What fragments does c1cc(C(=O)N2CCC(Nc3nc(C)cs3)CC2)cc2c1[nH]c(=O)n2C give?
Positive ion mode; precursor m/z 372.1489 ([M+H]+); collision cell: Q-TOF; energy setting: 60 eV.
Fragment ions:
147.056 999
119.061 416
175.051 344
92.050 118
